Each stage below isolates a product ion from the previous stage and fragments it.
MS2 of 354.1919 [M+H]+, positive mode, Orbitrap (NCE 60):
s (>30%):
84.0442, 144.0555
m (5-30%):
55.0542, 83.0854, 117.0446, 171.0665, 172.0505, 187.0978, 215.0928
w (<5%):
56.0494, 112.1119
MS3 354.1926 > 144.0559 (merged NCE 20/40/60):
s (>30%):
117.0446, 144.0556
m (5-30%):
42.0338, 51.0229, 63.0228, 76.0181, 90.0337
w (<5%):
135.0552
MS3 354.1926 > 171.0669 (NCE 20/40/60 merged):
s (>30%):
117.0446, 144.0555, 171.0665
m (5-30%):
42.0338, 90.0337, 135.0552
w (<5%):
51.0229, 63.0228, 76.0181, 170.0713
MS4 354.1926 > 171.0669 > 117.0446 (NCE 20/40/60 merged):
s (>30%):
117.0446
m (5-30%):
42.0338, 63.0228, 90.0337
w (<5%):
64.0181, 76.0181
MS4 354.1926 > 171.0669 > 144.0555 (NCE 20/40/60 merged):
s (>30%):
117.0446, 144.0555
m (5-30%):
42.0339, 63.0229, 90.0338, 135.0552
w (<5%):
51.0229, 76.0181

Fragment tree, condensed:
C19H24N5O2+ -(C11H18N2O2)-> C8H6N3+
C19H24N5O2+ -(C10H17NO2)-> C9H7N4+ -(C2H2N2)-> C7H5N2+
C19H24N5O2+ -(C10H17NO2)-> C9H7N4+ -(CHN)-> C8H6N3+
1. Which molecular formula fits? C19H23N5O2
2. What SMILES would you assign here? O=C(NC1CCN(C2CCCCC2)C1=O)c1ccnc(-c2ncc[nH]2)c1
